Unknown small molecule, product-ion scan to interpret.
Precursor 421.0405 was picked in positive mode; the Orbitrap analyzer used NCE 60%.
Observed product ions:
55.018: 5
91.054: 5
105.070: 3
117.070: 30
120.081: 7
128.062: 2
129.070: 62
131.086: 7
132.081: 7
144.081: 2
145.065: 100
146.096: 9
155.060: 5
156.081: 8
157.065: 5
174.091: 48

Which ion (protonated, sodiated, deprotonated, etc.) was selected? [M+H]+
Composition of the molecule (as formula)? C18H17IN2O2
Output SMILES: O=C(CN1CC(c2ccccc2)CC1=O)Nc1ccccc1I
Any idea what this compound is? N-(2-iodophenyl)-2-(2-oxo-4-phenyl-1-pyrrolidinyl)acetamide
